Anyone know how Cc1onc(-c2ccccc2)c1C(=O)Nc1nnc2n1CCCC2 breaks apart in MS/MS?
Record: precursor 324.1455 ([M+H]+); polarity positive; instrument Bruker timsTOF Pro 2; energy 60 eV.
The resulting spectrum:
77.039	975	C6H5+
89.039	125
97.051	136	C3H5N4+
116.050	512	C8H6N+
123.031	116	C4H3N4O+
124.038	50
139.099	307	C6H11N4+
144.045	999	C9H6NO+
165.077	131	C7H9N4O+
Ion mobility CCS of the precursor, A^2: 172.3
